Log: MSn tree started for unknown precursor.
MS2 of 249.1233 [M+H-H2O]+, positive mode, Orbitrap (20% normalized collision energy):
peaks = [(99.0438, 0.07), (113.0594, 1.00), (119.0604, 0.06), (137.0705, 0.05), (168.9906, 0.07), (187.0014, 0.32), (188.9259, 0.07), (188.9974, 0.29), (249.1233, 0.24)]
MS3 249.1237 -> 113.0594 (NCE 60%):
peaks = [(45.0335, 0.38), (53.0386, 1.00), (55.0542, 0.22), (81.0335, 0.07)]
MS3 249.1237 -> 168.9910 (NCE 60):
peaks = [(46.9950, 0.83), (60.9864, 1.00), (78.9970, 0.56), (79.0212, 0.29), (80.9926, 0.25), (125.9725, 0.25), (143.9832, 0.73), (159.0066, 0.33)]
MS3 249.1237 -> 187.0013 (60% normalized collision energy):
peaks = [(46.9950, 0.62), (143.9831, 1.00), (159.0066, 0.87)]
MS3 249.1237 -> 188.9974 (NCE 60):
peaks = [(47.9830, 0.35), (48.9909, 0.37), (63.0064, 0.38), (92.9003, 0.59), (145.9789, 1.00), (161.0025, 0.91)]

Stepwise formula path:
C13H17N2O3+ -(C7H8N2O)-> C6H9O2+
1. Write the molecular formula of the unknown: C13H18N2O4
2. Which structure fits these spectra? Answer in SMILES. COCC(C)(CC(=O)O)NC(=O)c1cccc(C)n1
